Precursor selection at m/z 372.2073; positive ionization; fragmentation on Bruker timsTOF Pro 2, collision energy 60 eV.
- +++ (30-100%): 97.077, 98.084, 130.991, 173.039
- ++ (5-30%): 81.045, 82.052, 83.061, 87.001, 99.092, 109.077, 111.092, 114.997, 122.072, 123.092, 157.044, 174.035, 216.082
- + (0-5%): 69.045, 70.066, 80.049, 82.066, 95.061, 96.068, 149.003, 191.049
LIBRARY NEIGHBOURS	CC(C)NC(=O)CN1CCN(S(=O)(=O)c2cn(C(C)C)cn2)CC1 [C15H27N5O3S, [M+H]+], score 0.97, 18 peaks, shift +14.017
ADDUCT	[M+H]+
FORMULA	C16H29N5O3S
FRAGMENTS	130.991 C3H3N2O2S+, 123.092 C7H11N2+, 114.997 C3H3N2OS+, 109.077 C6H9N2+, 99.092 C5H11N2+, 98.084 C5H10N2+, 97.077 C5H9N2+, 81.045 C4H5N2+
RDBE	5
SMILES	CCN(CC)C(=O)CN1CCN(S(=O)(=O)c2cn(C(C)C)cn2)CC1
